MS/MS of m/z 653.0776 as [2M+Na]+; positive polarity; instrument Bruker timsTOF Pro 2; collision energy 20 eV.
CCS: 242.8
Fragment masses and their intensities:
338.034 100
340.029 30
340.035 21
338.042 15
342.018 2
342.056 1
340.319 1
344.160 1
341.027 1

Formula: C12H14ClN3O3S
